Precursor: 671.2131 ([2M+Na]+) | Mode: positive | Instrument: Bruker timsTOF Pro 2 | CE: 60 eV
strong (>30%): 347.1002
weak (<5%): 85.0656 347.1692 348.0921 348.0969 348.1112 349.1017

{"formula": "C18H16N2O4", "precursor_ion": "C36H32N4NaO8+", "fragments": "347.1002 C18H16N2NaO4+", "smiles": "COC(=O)c1ccc(-c2nc(Cn3cccc(C)c3=O)co2)cc1"}
